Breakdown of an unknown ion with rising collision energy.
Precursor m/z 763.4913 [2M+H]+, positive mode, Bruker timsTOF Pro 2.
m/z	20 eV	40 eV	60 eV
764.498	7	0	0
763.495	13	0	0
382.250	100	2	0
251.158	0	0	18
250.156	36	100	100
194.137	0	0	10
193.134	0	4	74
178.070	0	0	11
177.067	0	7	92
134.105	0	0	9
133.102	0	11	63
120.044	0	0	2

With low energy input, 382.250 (C23H32N3O2+) is the prominent product ion; with high energy input, 250.156 (C13H20N3O2+) is.
- Main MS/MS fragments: 382.250 C23H32N3O2+, 250.156 C13H20N3O2+, 193.134 C11H17N2O+, 177.067 C9H9N2O2+, 133.102 C10H13+
- What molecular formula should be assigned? C23H31N3O2
- Which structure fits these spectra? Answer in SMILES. CCN(CC)C(=O)c1cccc(NC(=O)CNC(C)c2cc(C)ccc2C)c1
